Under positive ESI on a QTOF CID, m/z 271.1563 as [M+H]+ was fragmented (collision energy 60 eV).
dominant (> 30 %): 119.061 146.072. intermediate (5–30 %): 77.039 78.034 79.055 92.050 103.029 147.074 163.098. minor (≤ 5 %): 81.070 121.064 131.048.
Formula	C15H18N4O
Smiles	[nH]1c(C)c(C)c2c(NC(=O)C3CC3C3CC3)ncnc12
